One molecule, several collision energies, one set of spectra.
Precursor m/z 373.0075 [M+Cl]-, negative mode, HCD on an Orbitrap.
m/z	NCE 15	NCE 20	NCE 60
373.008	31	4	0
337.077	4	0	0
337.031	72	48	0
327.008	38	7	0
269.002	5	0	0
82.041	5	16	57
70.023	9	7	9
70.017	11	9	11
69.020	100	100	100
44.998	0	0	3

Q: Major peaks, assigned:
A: 337.031 C13H14BrN4O2-, 82.041 C3H4N3-
Q: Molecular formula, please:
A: C13H15BrN4O2
Q: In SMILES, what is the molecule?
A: c1(OC)cc(Br)cc(C(=O)NCCn2cnnc2C)c1
